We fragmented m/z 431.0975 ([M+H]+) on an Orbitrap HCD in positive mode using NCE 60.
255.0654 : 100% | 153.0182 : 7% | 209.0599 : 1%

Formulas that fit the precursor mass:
C15H17ClF2N8OS (-0.1 ppm), C21H18O10 (+0.5 ppm), C16H25Cl2FN2O4S (+1.4 ppm), C10H21Cl2N10O3P (-2.4 ppm), C25H16ClFN2O2 (+4.2 ppm); 162 CHNOPSFCl formulas within 5 ppm
Predicted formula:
C21H18O10
Fragmentation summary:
255.0654 C15H11O4+, 153.0182 C7H5O4+
Which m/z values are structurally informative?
153.0182 = flavonoid A-ring RDA ion (1,3A+)
Classification:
Flavonoids / Flavonoid glycosides
NP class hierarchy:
Shikimates and Phenylpropanoids; Flavonoids; Flavones
Candidate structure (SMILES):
O=C(O)C1OC(Oc2cc(O)c3c(=O)cc(-c4ccccc4)oc3c2)C(O)C(O)C1O
Which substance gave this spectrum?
Chrysin 7-glucuronide
Where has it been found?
Scutellaria comosa, Scutellaria schachristanica, Scutellaria scandens and others
